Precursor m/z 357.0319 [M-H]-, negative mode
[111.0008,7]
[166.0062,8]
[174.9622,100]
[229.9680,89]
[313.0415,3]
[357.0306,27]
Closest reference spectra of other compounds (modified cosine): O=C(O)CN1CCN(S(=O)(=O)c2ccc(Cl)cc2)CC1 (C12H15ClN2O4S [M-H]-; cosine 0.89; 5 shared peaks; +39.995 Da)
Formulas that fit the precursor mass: C14H15ClN2O5S (+0.4 ppm), C20H7FN2O4 (+0.5 ppm), C9H16Cl2F4N4S (-4.8 ppm); 162 CHNOPSFCl formulas within 10 ppm
Which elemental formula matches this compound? C14H15ClN2O5S
Proposed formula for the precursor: C14H14ClN2O5S-
Major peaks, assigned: 313.0415 C13H14ClN2O3S-, 229.9680 C8H5ClNO3S-, 174.9622 C6H4ClO2S-, 111.0008 C6H4Cl-
Can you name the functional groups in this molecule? carboxylic acid, lactam, sulfonamide, benzene ring, aryl chloride
Proposed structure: O=C(O)c1ccc(S(=O)(=O)N2CC(=O)N(CC3CC3)C2)c(Cl)c1
Identify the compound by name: 3-chloro-4-{[3-(cyclopropylmethyl)-4-oxoimidazolidin-1-yl]sulfonyl}benzoic acid
Instrument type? Bruker timsTOF Pro 2
CE: 20 eV
CCS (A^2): 177.2
